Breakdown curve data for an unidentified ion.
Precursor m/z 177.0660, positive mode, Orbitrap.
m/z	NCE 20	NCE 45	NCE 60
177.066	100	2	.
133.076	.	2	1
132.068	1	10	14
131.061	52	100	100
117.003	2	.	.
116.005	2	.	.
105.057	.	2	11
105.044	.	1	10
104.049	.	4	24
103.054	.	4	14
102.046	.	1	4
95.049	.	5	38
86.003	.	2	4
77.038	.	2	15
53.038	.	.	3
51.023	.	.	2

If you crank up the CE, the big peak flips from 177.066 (C9H9N2O2+) to 131.061 (C8H7N2+).
In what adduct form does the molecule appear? [M+H]+. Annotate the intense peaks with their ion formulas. 132.068 C8H8N2+, 131.061 C8H7N2+, 77.038 C6H5+. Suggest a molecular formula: C9H8N2O2. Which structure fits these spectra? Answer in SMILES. O=C(O)Cc1ccc2cn[nH]c2c1. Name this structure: 2-(1H-indazol-6-yl)acetic acid.
